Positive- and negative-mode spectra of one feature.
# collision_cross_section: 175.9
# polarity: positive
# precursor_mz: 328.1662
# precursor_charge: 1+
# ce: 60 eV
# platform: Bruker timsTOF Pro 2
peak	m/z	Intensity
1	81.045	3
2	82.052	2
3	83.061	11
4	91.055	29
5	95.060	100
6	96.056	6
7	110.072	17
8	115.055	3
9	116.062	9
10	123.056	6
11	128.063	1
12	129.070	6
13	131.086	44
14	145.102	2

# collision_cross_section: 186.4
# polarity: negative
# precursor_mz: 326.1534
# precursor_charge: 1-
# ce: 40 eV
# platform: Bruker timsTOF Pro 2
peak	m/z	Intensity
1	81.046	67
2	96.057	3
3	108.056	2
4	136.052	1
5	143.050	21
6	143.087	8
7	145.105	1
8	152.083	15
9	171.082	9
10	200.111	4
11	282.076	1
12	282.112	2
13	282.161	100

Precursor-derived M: 327.1589 from 328.1662 as [M+H]+; 327.1607 from 326.1534 as [M-H]-.
Question: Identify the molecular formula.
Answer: C18H21N3O3
Question: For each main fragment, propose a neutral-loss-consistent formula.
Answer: from the [M+H]+ precursor, 131.086 C10H11+; 110.072 C5H8N3+; 95.060 C5H7N2+; 91.055 C7H7+; 83.061 C4H7N2+
Question: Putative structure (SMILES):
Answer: Cn1nccc1C(NC(=O)CC1CCCc2ccccc21)C(=O)O
